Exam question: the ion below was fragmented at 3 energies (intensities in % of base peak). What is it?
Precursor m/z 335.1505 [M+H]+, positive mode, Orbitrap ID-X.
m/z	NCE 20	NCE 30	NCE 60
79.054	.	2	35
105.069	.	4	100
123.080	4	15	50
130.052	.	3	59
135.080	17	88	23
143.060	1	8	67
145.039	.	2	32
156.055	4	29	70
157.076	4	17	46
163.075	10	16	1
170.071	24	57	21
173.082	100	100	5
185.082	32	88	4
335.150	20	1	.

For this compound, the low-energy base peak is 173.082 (C9H9N4+) and the high-energy base peak is 105.069 (C8H9+).
Formula	C19H18N4O2
Smiles	Cc1cc(C)cc(OCC(=O)NN=Cc2cnc3ccccc3n2)c1
Name	2-(3,5-dimethylphenoxy)-N'-(2-quinoxalinylmethylene)acetohydrazide
